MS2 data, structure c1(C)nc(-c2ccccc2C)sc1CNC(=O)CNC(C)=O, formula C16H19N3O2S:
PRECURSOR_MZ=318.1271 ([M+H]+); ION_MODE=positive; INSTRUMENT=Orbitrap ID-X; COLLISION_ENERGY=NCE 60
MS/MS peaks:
strong (>30%): 128.062 161.042 202.068 [C12H12NS+]
medium (5-30%): 42.034 [C2H4N+] 44.979 85.011 115.054 117.070 118.065 135.026 190.068 [C11H12NS+] 203.076 [C12H13NS+]
weak (<5%): 72.044 [C3H6NO+] 91.054 [C7H7+] 116.049 150.037 173.042 [C11H9S+] 187.045 [C11H9NS+] 188.053 [C11H10NS+] 201.060 [C12H11NS+]
